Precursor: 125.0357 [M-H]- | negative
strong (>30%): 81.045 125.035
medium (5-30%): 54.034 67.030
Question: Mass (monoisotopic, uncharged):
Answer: 126.0429
Question: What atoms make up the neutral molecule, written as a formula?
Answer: C5H6N2O2
Question: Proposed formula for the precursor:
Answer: C5H5N2O2-
Question: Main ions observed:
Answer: 81.045 C4H5N2-, 67.030 C3H3N2-
Question: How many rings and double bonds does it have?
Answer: 4
Question: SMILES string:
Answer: O=C(O)Cn1cccn1
Question: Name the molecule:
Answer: 2-(1H-Pyrazol-1-Yl)Acetic Acid
Question: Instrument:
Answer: Orbitrap ID-X
Question: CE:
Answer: NCE 15%
